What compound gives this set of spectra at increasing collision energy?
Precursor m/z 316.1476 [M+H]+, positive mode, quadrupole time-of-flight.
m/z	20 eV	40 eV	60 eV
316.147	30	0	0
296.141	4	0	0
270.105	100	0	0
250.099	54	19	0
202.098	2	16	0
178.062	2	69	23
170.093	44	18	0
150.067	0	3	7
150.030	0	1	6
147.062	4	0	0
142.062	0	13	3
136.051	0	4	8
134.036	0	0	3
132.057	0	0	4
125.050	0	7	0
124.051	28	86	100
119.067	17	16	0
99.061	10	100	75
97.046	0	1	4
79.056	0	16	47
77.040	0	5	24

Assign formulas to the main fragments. 270.105 C12H14F2N3O2+; 202.098 C11H12N3O+; 119.067 C6H9F2+; 99.061 C6H8F+. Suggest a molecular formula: C14H19F2N3O3. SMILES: c1(C(=O)OCC)cn(C)nc1NC(=O)C1CCC(F)(F)CC1. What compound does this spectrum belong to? ethyl 3-(4,4-difluorocyclohexaneamido)-1-methyl-1H-pyrazole-4-carboxylate.
